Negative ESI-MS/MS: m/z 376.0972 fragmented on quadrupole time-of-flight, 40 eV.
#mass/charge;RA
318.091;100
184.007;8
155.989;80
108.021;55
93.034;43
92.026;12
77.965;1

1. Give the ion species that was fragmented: [M-H]-
2. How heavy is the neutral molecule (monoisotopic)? 377.1045
3. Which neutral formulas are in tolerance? C17H19N3O5S (-0.2 ppm), C25H15NO3 (-1.9 ppm), C10H13F6N7O2 (+2.6 ppm); 123 CHNOPSFCl formulas within 10 ppm
4. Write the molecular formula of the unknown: C17H19N3O5S
5. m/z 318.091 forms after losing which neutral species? C2H2O2
6. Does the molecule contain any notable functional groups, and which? carboxylic acid, sulfonamide, benzene ring, pyrazole
7. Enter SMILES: Cn1nccc1C1=CCN(S(=O)(=O)c2ccc(OCC(=O)O)cc2)CC1
8. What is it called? 2-(4-{[4-(1-methyl-1H-pyrazol-5-yl)-1,2,3,6-tetrahydropyridin-1-yl]sulfonyl}phenoxy)acetic acid
